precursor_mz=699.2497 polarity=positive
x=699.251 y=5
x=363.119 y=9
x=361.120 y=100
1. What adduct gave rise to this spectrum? [2M+Na]+
2. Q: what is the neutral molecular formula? C16H22N2O4S
3. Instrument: Bruker timsTOF Pro 2
4. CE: 20 eV
5. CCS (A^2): 257.7
